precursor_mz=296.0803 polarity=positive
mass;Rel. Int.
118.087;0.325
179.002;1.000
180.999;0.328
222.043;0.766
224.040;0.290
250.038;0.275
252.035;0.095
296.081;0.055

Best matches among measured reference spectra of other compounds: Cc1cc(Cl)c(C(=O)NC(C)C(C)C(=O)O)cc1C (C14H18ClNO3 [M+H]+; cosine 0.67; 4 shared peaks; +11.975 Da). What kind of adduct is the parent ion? [M+H]+. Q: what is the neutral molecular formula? C13H14ClN3O3. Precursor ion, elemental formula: C13H15ClN3O3+. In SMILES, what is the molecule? CCOC(=O)CN(C)C(=O)c1n[nH]c2ccc(Cl)cc12. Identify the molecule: ethyl 2-[1-(5-chloro-1H-indazol-3-yl)-N-methylformamido]acetate. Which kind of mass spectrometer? Bruker timsTOF Pro 2. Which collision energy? 20 eV. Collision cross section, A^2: 165.6.
